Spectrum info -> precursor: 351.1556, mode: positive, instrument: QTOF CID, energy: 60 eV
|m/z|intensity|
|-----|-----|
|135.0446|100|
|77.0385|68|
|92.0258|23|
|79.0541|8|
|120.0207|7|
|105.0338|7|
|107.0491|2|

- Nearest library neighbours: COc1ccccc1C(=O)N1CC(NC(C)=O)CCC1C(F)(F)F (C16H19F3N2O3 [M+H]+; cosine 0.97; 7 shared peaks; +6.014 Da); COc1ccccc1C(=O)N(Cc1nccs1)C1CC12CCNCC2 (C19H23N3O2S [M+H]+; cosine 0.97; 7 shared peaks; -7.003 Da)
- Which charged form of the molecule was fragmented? [M+H]+
- Which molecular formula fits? C17H22N2O6
- Annotate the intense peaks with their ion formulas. 135.0446 C8H7O2+; 92.0258 C6H4O+; 77.0385 C6H5+
- Which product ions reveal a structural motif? 135.0446 = methylenedioxybenzyl or methoxybenzoyl, 105.0338 = benzoyl, 77.0385 = phenyl
- What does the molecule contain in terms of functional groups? carboxylic acid; amide; methoxy; benzene ring; morpholine
- Annotated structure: COc1ccccc1C(=O)N1CCOC(CN(CC(=O)O)C(C)=O)C1
- Putative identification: 2-(N-{[4-(2-methoxybenzoyl)morpholin-2-yl]methyl}acetamido)acetic acid
